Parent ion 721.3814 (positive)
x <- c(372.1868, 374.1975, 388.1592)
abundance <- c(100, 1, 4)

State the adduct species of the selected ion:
[2M+Na]+
Mass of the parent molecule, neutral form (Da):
349.1966
What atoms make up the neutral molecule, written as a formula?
C19H25F2N3O
Molecular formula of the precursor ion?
C38H50F4N6NaO2+
Which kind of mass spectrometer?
Bruker timsTOF Pro 2
Collision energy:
20 eV
CCS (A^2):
253.6
